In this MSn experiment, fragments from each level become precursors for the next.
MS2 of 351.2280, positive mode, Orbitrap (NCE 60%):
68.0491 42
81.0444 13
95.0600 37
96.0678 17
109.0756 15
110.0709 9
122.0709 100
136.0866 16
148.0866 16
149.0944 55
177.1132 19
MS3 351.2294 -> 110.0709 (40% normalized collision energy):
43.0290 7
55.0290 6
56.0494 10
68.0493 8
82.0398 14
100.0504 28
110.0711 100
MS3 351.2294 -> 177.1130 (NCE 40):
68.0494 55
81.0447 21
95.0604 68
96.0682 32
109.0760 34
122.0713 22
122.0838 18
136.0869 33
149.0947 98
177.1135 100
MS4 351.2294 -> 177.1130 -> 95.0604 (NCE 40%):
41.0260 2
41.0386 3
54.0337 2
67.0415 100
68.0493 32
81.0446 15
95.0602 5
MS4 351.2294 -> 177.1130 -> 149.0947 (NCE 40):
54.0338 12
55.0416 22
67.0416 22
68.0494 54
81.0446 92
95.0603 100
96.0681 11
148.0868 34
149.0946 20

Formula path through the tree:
C20H27N6+ -(C15H19N3)-> C5H8N3+
C20H27N6+ -(C11H14N2)-> C9H13N4+ -(CH2N)-> C8H11N3+
Anyone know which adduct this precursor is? [M+H]+. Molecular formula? C20H26N6. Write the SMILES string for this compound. n1c(C(C)(C)C)n(C2CN(Cc3nnc4n3CCC4)C2)c2ccccc12.
